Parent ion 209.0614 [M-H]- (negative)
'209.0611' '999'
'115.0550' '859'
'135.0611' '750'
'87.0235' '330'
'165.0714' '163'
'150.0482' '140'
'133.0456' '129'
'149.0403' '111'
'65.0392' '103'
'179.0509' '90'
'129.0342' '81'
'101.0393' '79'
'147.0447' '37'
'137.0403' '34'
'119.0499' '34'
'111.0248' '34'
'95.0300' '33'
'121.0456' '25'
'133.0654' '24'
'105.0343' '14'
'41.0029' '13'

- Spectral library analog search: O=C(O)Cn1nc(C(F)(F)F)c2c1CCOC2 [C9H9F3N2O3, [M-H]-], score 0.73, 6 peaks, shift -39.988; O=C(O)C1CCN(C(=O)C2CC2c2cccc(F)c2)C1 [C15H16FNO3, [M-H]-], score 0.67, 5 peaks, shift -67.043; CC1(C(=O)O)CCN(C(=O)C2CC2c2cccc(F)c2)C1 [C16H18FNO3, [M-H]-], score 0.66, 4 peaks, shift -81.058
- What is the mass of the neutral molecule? 210.0692
- Suggest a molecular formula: C11H11FO3
- What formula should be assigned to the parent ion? C11H10FO3-
- Major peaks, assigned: 135.0611 C9H8F-, 115.0550 C9H7-, 87.0235 C7H3-
- Annotated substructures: carboxylic acid; methoxy; benzene ring; aryl fluoride
- In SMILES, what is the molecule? COc1cc(C2CC2C(=O)O)ccc1F
- MS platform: Orbitrap ID-X
- CE: NCE 20/30/60 merged
